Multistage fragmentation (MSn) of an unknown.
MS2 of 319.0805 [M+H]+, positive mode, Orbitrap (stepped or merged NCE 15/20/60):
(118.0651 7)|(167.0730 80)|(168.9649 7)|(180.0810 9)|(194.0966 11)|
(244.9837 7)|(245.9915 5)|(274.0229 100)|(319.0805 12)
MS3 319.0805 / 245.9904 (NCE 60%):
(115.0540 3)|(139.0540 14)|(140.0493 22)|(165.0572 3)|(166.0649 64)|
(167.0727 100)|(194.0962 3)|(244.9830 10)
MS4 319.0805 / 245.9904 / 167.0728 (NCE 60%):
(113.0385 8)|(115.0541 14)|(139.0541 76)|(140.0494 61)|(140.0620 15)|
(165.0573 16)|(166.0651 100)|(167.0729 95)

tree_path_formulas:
C16H20BrN2+, minus C4H11N gives C12H9BrN+, minus Br gives C12H9N+
- Which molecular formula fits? C16H19BrN2
- Is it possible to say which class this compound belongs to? Pheniramines
- Candidate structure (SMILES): CN(C)CCC(c1ccc(Br)cc1)c1ccccn1
- Identify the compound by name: Brompheniramine
